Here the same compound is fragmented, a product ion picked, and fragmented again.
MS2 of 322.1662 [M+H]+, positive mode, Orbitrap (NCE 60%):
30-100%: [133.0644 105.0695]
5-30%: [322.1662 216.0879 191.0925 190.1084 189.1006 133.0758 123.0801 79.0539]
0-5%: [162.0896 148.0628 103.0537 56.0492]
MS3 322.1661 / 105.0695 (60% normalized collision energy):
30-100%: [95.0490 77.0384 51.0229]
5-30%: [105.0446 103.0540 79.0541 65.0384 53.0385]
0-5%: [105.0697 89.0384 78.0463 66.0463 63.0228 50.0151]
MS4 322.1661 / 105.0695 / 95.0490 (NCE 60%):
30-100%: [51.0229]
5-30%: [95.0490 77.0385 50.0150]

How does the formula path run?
C18H20N5O+, minus C10H11N5O gives C8H9+
formula	C18H19N5O
smiles	Cc1ccc(C)c(C(=O)Nc2cnc(-n3nc(C)cc3C)nc2)c1
